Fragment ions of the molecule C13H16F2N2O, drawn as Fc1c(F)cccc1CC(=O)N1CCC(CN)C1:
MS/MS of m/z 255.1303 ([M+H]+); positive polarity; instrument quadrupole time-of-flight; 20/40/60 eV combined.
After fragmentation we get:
    69.0700 13.8
    84.0814 3.0
    95.0297 2.1
    98.0967 86.3
    126.0910 2.0
    142.0468 2.0
    187.0679 22.7
    255.1307 100.0
CCS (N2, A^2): 162.4
